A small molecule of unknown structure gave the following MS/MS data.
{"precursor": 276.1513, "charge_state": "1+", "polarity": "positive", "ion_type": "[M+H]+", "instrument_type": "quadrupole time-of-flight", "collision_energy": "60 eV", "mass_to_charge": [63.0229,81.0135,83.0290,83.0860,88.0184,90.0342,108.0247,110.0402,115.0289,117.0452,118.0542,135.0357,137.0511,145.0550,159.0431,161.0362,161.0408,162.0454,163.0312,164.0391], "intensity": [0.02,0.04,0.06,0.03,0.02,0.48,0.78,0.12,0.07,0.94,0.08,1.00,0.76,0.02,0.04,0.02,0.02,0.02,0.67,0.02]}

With [M+H]+ as the ion type, we get M = 276.1513 - 1.0073 = 275.1440.
Got 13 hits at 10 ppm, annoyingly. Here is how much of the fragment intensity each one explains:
C15H18FN3O +2.3 ppm, 99%
C15H21N3S -5.8 ppm, 30%
C18H17N3 +6.5 ppm, 30%
C8H15F2N9 +7.9 ppm, 44%
C10H21N5O2S +8.8 ppm, 53%
Of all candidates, C15H18FN3O explains the product ions best (+2.3 ppm, RDBE 8).
Product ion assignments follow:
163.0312 C8H4FN2O+, loss of C7H15N
159.0431 C8H5N3O+, loss of C7H14F
137.0511 C7H6FN2+, loss of C8H13NO
135.0357 C7H4FN2+, loss of C8H15NO
117.0452 C7H5N2+, loss of C8H14FNO
115.0289 C7H3N2+, loss of C8H16FNO
Identified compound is 4-fluoro-N-methyl-N-(1-methylcyclopentyl)-1H-1,3-benzodiazole-5-carboxamide; C15H18FN3O; c1(C(=O)N(C)C2(C)CCCC2)ccc2[nH]cnc2c1F
